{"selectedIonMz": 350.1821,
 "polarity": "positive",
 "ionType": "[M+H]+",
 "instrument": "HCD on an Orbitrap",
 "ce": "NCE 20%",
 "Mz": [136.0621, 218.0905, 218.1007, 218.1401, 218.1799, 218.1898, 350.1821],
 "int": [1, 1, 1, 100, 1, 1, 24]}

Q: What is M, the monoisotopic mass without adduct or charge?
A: 349.1750
Q: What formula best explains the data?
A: C16H23N5O4
Q: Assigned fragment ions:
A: 218.1401 C11H16N5+
Q: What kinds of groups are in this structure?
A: alcohol; imidazole; pyrimidine
Q: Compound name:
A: N6-Cyclohexyladenosine
Q: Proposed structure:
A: OCC1OC(n2cnc3c(NC4CCCCC4)ncnc32)C(O)C1O
